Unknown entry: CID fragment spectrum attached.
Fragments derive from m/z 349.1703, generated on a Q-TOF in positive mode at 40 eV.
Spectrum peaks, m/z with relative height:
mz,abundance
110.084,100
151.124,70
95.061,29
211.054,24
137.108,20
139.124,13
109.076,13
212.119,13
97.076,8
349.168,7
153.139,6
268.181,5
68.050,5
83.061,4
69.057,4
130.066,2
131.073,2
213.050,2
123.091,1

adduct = [M+H]+
neutral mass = 348.1620
precursor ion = C17H25N4O2S+
fragments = 212.119 C13H14N3+; 151.124 C9H15N2+; 139.124 C8H15N2+; 137.108 C8H13N2+; 95.061 C5H7N2+
formula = C17H24N4O2S
rdbe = 8
groups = aniline nitrogen; sulfonamide; benzene ring; pyrazole
smiles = Cn1cc(CN2CCc3cc(S(N)(=O)=O)ccc32)c(C(C)(C)C)n1
